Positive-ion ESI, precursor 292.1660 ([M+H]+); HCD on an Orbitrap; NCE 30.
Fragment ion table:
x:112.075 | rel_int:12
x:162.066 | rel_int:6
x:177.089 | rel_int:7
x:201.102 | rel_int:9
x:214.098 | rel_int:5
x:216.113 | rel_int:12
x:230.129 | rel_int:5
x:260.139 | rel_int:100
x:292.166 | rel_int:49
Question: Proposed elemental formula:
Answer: C15H21N3O3
Question: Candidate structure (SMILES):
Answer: COC1(CNc2cc(C)nc3onc(C)c23)CCOCC1
